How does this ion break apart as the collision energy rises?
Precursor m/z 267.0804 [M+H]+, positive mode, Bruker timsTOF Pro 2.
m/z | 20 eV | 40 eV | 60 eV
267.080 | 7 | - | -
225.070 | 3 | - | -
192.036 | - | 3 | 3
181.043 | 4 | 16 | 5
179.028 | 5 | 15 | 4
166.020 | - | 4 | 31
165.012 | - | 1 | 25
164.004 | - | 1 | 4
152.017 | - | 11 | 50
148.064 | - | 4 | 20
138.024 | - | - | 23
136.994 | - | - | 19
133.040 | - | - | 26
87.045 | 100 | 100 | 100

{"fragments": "181.043 C8H9N2OS+; 179.028 C8H7N2OS+; 166.020 C7H6N2OS+; 165.012 C7H5N2OS+; 148.064 C8H8N2O+; 138.024 C6H6N2S+; 133.040 C7H5N2O+; 87.045 C4H7O2+", "formula": "C12H14N2O3S", "smiles": "c1c(OC)ccc2nc(SCCOC(C)=O)[nH]c12"}
